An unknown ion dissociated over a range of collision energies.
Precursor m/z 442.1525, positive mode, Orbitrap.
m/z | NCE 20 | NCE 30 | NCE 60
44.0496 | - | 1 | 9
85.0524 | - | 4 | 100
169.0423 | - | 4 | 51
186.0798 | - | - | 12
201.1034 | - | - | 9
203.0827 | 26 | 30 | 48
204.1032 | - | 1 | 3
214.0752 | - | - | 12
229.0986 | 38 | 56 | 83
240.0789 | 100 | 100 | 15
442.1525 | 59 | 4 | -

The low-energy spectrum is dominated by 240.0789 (C12H15ClNO2+), the high-energy spectrum by 85.0524 (C4H7NO+).
Which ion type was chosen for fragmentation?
[M+H]+
Formula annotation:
C23H24ClN3O4
Give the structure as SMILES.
COc1ccc(-c2ccc(=O)n(CCNC(=O)COc3cc(C)c(Cl)c(C)c3)n2)cc1
